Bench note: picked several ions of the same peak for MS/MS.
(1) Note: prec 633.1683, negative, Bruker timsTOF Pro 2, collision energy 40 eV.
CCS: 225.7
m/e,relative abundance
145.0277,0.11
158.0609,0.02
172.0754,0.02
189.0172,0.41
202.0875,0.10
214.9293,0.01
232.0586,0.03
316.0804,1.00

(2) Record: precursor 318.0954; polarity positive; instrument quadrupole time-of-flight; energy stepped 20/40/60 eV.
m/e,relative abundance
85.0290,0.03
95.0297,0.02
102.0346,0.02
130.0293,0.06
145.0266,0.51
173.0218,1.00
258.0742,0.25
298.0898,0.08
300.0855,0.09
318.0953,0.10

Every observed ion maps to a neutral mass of 317.0878 from 633.1683 as [2M-H]-, 317.0881 from 318.0954 as [M+H]+.
- Determine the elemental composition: C14H14F3NO4
- Main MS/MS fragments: from the [M+H]+ precursor, 300.0855 C14H13F3NO3+; 298.0898 C14H14F2NO4+; 258.0742 C12H11F3NO2+; 173.0218 C8H4F3O+; 145.0266 C7H4F3+
- What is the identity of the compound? 2-{4-[2-(trifluoromethyl)benzoyl]morpholin-2-yl}acetic acid
- Report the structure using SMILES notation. O=C(O)CC1CN(C(=O)c2ccccc2C(F)(F)F)CCO1
